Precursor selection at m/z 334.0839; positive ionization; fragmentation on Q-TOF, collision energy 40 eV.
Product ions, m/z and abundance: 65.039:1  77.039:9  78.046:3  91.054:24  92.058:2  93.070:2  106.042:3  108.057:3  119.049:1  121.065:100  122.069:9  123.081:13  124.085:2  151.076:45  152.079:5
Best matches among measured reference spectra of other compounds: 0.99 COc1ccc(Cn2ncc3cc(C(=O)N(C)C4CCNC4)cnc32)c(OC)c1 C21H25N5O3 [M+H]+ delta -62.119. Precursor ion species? [M+H]+. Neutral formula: C13H14F3N3O2S. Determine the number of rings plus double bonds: 7. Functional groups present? methoxy, benzene ring, trifluoromethyl. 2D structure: s1c(CC(F)(F)F)nnc1NCc1cc(OC)ccc1OC.
